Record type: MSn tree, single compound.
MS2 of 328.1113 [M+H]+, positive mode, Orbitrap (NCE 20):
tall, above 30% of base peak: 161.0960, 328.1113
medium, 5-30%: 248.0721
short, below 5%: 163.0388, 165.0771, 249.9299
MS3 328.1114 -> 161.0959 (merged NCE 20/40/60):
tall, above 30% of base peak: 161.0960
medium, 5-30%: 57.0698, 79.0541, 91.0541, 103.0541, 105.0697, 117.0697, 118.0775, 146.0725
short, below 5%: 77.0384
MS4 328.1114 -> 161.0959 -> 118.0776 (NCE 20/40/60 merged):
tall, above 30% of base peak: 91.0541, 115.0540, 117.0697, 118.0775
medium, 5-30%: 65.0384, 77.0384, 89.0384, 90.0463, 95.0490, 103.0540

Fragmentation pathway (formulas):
C17H18N3O2S+ -(C6H5N3OS)-> C11H13O+ -(C2H3O)-> C9H10+
1. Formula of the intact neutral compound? C17H17N3O2S
2. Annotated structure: CC(C)(C)c1ccc(C(=O)Nc2nnc(-c3ccco3)s2)cc1
3. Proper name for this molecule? 4-tert-butyl-N-[5-(2-furyl)-1,3,4-thiadiazol-2-yl]benzamide
